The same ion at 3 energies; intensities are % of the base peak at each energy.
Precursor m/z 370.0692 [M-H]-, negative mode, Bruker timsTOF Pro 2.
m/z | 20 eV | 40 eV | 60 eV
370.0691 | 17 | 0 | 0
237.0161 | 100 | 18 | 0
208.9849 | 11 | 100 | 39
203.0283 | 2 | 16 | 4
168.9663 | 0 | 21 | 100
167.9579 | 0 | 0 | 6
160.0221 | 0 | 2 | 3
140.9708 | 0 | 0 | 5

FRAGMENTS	237.0161 C10H9N2OS2-, 208.9849 C8H5N2OS2-, 203.0283 C10H7N2OS-
FORMULA	C18H17N3O2S2
SMILES	c1cc(C)ccc1NC(=O)Cc1nc2sc3c(c2c(=O)[nH]1)CCCS3
